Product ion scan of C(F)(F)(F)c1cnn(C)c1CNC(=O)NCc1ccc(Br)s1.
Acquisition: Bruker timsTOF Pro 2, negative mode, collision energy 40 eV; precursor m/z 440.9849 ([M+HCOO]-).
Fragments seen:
strong (>30%): 78.919 [Br-] 110.007 [C5H4NS-]
medium (5-30%): 122.022 149.034 [C5H4F3N2-] 233.063 315.053 [C12H10F3N4OS-]
weak (<5%): 82.996 [C4H3S-] 131.043 [C5H5F2N2-] 204.039 [C7H5F3N3O-] 315.066
